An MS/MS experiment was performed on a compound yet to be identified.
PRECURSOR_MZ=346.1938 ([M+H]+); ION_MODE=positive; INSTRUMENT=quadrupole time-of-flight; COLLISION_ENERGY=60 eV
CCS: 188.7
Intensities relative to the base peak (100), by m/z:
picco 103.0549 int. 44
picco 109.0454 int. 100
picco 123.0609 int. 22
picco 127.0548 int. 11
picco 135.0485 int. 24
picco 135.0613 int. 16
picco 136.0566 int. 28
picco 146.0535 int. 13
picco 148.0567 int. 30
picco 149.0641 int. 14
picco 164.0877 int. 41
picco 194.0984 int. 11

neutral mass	345.1853
precursor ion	C19H25FN3O2+
fragments	164.0877 C10H11FN+; 148.0567 C9H7FN+; 109.0454 C7H6F+
diagnostic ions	109.0454 = fluorobenzyl
formula	C19H24FN3O2
rdbe	9
groups	tertiary amine; benzene ring; morpholine; aryl fluoride
smiles	Fc1ccccc1C1CN(Cc2noc(C3CCCCC3)n2)CCO1
